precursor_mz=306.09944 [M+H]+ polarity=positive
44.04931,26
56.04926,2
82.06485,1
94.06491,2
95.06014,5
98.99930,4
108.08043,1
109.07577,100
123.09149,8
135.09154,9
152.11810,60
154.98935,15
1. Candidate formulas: C15H16ClN3O2 (-3.1 ppm), C8H12F5N5O2 (+3.4 ppm), C8H21ClN3O5P (+4.7 ppm); 26 CHNOPSFCl formulas within 5 ppm
2. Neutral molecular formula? C15H16ClN3O2
3. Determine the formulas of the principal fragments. 152.11810 C8H14N3+; 109.07577 C6H9N2+; 44.04931 C2H6N+
4. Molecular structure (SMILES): Cn1ncc2c1CCCN(C(=O)c1ccc(Cl)cc1O)C2
5. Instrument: Orbitrap ID-X
6. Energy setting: 60% (normalized)
